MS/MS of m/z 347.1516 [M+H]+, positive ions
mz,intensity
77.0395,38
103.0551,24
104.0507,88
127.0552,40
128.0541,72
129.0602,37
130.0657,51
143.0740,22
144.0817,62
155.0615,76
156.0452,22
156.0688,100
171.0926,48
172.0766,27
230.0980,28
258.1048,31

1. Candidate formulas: C15H21F3N4S (+1.2 ppm), C16H26O6S (-2.0 ppm), C20H18N4O2 (+3.9 ppm), C17H28ClO3P (-6.2 ppm), C10H22N10S2 (-7.8 ppm); 72 CHNOPSFCl formulas within 10 ppm
2. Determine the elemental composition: C20H18N4O2
3. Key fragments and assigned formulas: 258.1048 C17H12N3+, 156.0688 C10H8N2+, 156.0452 C10H6NO+, 155.0615 C10H7N2+, 130.0657 C9H8N+, 104.0507 C7H6N+, 103.0551 C8H7+, 77.0395 C6H5+
4. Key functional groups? amide, benzene ring
5. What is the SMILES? CC(NC(=O)c1cnnc(-c2ccccc2)c1)(C(N)=O)c1ccccc1
6. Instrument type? Bruker timsTOF Pro 2
7. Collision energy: 60 eV
8. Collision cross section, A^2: 189.7
